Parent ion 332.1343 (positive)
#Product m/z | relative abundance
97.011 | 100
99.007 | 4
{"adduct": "[M+H]+", "formula": "C16H18FN5S", "name": "5-({[(2S,4S)-4-fluoro-1-[(thiophen-2-yl)methyl]pyrrolidin-2-yl]methyl}(methyl)amino)pyrazine-2-carbonitrile", "smiles": "CN(CC1CC(F)CN1Cc1cccs1)c1cnc(C#N)cn1", "instrument": "Bruker timsTOF Pro 2", "collision_energy": "40 eV", "ccs": "173.6"}
